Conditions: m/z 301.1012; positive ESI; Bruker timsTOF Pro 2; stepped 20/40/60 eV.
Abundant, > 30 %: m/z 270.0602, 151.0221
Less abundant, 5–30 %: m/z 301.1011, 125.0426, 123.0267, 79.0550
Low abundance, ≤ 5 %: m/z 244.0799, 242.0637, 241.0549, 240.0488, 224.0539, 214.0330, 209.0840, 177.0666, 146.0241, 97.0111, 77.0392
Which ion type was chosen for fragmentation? [M+H]+. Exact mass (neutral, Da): 300.0932. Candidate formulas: C16H16N2O2S (+2.2 ppm), C14H21O3PS (-3.3 ppm), C9H19ClFN4O2P (+7.0 ppm); 48 CHNOPSFCl formulas within 10 ppm. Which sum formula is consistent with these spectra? C16H16N2O2S. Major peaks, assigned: 270.0602 C15H12NO2S+; 177.0666 C9H9N2O2+; 151.0221 C8H7OS+; 125.0426 C7H9S+; 123.0267 C7H7S+; 79.0550 C6H7+; 77.0392 C6H5+. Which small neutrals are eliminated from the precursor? CH5N (methylamine) to 270.0602. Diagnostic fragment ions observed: 77.0392 = phenyl. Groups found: amide; benzene ring; thiophene. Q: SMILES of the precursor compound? CNC(=O)c1cccc(NC(=O)c2cc3c(s2)CCC3)c1. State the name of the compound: N-[3-(methylcarbamoyl)phenyl]-4H,5H,6H-cyclopenta[b]thiophene-2-carboxamide.
